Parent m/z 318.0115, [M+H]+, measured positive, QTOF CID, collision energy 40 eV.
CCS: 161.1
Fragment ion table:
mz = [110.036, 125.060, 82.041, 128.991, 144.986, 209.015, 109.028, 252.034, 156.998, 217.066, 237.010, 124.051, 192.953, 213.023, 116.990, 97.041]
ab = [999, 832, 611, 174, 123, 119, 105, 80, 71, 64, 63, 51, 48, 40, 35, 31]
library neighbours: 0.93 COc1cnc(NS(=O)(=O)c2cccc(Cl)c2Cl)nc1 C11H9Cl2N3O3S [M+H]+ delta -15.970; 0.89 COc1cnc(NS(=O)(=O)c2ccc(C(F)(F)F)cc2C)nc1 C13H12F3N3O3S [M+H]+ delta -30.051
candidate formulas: C10HF2N9S (-0.5 ppm), C11H9ClFN3O3S (+1.6 ppm), C10H11Cl2F2NO4 (+2.9 ppm); 79 CHNOPSFCl formulas within 10 ppm
formula: C11H9ClFN3O3S
fragments: 192.953 C6H3ClFO2S+; 128.991 C6H3ClF+
name: 2-chloro-4-fluoro-N-(5-methoxypyrimidin-2-yl)benzene-1-sulfonamide
smiles: COc1cnc(NS(=O)(=O)c2ccc(F)cc2Cl)nc1
